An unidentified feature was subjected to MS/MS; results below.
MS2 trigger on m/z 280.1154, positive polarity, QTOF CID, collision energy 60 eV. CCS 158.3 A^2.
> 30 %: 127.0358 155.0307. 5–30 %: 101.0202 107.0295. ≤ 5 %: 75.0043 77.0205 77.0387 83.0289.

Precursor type [M+H-NH3]+; M(neutral) = 280.1154 + 16.0193 = 296.1347 Da.
Mass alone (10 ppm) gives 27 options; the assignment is C15H18F2N2O2, error +3.5 ppm, RDBE 7.
Annotated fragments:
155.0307 C8H5F2O+, loss of C7H11NO
127.0358 C7H5F2+, loss of C8H11NO2
107.0295 C7H4F+, loss of C8H12FNO2
77.0387 C6H5+, loss of C9H11F2NO2; phenyl
Everything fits NC(=O)C1(N(C)C(=O)c2cc(C)c(F)cc2F)CCCC1, a C15H18F2N2O2 molecule.
